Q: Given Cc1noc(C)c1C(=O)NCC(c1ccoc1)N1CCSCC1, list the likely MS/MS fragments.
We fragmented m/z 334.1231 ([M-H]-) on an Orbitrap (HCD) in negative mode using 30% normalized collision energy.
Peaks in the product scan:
Peak m/z	RA (%)
41.9980	14
96.0450	25
108.0449	3
134.0608	15
139.0509	100
151.0509	5
177.0665	5
274.1197	93
277.1015	3
300.1359	8
334.1238	29
